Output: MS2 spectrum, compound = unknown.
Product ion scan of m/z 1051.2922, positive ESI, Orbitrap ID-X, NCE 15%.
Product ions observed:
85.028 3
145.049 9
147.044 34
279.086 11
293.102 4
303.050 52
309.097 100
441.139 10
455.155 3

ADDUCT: [M+H]+
NEUTRAL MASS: 1050.2852
FORMULA: C47H54O27
CLASS: Phenylpropanoids and polyketides > Flavonoids > Flavonoid glycosides
NP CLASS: Shikimates and Phenylpropanoids / Flavonoids / Flavonols
SMILES: CC1OC(OCC2OC(Oc3c(-c4ccc(O)c(O)c4)oc4cc(O)cc(O)c4c3=O)C(OC(=O)C=Cc3ccc(O)cc3)C(OC3OCC(O)C(O)C3O)C2O)C(O)C(OC2OC(CO)C(O)C(O)C2O)C1O
NAME: Camelliquercetiside A
